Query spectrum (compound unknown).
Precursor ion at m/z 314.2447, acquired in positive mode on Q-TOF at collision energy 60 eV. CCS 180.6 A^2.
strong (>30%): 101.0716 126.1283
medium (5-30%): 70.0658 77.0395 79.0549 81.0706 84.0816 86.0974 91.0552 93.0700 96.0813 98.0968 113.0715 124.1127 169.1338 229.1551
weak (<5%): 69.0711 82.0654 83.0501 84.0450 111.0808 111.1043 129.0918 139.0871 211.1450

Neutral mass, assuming [M+H]+: 314.2447 - 1.0073 = 313.2374 Da.
Against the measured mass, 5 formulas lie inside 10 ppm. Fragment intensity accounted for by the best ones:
C16H31N3O3 +2.8 ppm, 82%
C14H28FN7 -5.1 ppm, 54%
C16H31F4N -5.9 ppm, 0%
C9H28FN9O2 +7.7 ppm, 2%
m/z 211.1450: C11H19N2O2+ (C16H31N3O3); unassigned (C14H28FN7).
Given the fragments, C16H31N3O3 is the most plausible formula (+2.8 ppm; RDBE 3).
Here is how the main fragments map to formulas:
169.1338 C9H17N2O+, loss of C7H15NO2
126.1283 C8H16N+, loss of C8H16N2O3
113.0715 C5H9N2O+, loss of C11H23NO2
101.0716 C4H9N2O+, loss of C12H23NO2
81.0706 C6H9+, loss of C10H23N3O3
79.0549 C6H7+, loss of C10H25N3O3
77.0395 C6H5+, loss of C10H27N3O3
Final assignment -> 1-{[4-(hydroxymethyl)oxan-4-yl]methyl}-3-[1-(piperidin-1-yl)propan-2-yl]urea, C16H31N3O3, CC(CN1CCCCC1)NC(=O)NCC1(CO)CCOCC1
